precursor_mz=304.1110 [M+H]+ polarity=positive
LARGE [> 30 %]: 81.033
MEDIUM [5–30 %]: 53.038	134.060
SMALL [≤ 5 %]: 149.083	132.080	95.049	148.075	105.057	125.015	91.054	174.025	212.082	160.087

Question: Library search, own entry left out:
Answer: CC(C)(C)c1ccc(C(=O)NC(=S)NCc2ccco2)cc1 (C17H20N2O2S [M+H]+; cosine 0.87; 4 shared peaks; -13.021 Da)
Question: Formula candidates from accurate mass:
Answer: C14H19ClFNO3 (-0.1 ppm), C15H17N3O2S (-1.4 ppm), C9H16F3N3O5 (-1.6 ppm), C15H14F5N (-3.0 ppm), C8H14FN9OS (+3.7 ppm); 22 CHNOPSFCl formulas within 5 ppm
Question: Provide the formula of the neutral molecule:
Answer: C15H17N3O2S
Question: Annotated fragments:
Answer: 134.060 C8H8NO+, 81.033 C5H5O+, 53.038 C4H5+
Question: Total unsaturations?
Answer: 9
Question: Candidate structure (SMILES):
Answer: C(C)(=NNC(=S)NCc1ccco1)c1ccc(OC)cc1
Question: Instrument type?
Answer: Orbitrap ID-X
Question: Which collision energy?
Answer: NCE 60
